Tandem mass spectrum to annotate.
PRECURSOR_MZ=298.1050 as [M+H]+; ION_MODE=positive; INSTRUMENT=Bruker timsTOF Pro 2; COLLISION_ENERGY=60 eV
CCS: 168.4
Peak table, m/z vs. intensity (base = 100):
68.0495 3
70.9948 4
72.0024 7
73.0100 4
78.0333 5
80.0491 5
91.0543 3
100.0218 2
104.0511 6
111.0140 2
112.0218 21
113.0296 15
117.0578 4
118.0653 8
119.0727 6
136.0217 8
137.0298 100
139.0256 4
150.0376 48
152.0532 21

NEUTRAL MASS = 297.0970
PRECURSOR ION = C13H20N3OS2+
FRAGMENTS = 152.0532 C8H10NS+, 150.0376 C8H8NS+, 137.0298 C7H7NS+, 113.0296 C5H7NS+, 112.0218 C5H6NS+
FORMULA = C13H19N3OS2
RDBE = 6
GROUPS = urea, thioether, thiazole
SMILES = Cc1csc(C(NC(=O)N2CCSCC2)C2CC2)n1
